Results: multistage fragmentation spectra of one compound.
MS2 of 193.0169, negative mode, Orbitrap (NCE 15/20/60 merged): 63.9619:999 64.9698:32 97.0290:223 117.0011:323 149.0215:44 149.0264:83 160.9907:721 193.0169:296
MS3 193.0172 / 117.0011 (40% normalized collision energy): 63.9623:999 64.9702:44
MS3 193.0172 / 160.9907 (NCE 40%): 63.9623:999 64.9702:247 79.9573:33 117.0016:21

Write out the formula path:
C6H9O5S-, minus C2H4O3 gives C4H5O2S-
C6H9O5S-, minus CH4O gives C5H5O4S-
ADDUCT: [M-H]-
FORMULA: C6H10O5S
SMILES: COC1(C(=O)O)CCS(=O)(=O)C1
